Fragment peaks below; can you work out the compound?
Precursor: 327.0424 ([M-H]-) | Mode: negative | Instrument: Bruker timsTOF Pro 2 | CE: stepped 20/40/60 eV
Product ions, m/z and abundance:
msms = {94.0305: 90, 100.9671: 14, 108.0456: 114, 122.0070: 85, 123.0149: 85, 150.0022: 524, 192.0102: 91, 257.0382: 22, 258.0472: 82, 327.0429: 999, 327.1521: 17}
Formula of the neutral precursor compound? C14H11F3N2O2S. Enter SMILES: O=C(Cn1ccccc1=O)Nc1ccc(SC(F)(F)F)cc1.
